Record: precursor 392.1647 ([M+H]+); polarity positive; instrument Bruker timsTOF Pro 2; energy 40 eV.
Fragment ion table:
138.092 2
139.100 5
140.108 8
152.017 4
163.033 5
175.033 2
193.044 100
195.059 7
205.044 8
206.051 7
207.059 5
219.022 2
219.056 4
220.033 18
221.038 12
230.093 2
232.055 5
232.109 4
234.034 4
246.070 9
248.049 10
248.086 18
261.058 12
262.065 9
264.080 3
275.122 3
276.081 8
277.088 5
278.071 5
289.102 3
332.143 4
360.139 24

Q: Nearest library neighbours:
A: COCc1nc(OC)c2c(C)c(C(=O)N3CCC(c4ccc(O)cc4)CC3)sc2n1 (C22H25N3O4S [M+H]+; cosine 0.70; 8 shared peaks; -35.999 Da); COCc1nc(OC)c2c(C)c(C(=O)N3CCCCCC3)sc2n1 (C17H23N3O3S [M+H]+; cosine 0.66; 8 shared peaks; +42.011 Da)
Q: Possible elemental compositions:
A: C14H28F2NO7P (+0.7 ppm), C19H25N3O4S (+2.2 ppm), C13H30ClN3O6S (+7.8 ppm), C15H29Cl2F2N3O2 (-7.8 ppm); 105 CHNOPSFCl formulas within 10 ppm
Q: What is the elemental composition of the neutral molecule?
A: C19H25N3O4S
Q: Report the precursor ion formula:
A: C19H26N3O4S+
Q: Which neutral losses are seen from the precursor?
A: CH4O (methanol) to 360.139
Q: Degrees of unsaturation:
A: 9
Q: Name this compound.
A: 9-[4-methoxy-2-(methoxymethyl)-5-methylthieno[2,3-d]pyrimidine-6-carbonyl]-6-oxa-9-azaspiro[4.5]decane
Q: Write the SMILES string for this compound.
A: COCc1nc(OC)c2c(C)c(C(=O)N3CCOC4(CCCC4)C3)sc2n1
